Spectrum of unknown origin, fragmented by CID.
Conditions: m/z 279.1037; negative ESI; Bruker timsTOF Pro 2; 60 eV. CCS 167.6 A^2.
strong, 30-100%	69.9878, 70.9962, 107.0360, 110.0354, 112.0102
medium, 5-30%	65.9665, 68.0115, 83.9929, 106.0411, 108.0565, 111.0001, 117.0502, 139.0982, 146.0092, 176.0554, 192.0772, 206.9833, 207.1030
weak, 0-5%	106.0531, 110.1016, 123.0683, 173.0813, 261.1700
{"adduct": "[M-H]-", "neutral_mass": "280.1106", "precursor_ion": "C11H15N6OS-", "fragments": "139.0982 C6H11N4-, 123.0683 C5H7N4-, 112.0102 C4H4N2S-, 111.0001 C4H3N2S-, 108.0565 C5H6N3-, 106.0411 C5H4N3-, 83.9929 C3H2NS-", "formula": "C11H16N6OS", "rdbe": "7", "groups": "urea; thiazole", "smiles": "C(=O)(Nc1nc(C)cs1)N(C)Cc1nnc(C)n1C"}
